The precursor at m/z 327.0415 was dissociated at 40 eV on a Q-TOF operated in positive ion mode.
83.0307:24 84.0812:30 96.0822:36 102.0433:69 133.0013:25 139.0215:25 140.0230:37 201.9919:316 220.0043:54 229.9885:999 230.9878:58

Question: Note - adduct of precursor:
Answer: [M+H-NH3]+
Question: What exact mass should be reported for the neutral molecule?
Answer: 343.0602
Question: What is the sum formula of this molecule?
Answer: C14H12F3N3O2S
Question: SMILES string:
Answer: NC(=O)C1CCCN1C(=O)c1cccc2sc(C(F)(F)F)nc12
Question: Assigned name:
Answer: (2R)-1-[2-(trifluoromethyl)-1,3-benzothiazole-4-carbonyl]pyrrolidine-2-carboxamide
